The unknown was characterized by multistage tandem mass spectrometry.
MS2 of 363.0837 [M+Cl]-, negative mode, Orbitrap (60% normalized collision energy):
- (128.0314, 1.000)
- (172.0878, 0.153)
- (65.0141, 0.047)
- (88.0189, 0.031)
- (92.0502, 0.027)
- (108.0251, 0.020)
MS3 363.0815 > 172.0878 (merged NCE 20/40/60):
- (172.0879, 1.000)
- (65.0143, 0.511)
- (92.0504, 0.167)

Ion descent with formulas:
C17H14ClF2N4O- -(C7H4ClF2NO)-> C10H10N3-
1. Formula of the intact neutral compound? C17H14F2N4O
2. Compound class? Pyrazoles
3. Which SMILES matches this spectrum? n1(-c2ccccc2)nc(C)cc1NC(=O)Nc1ccc(F)c(F)c1
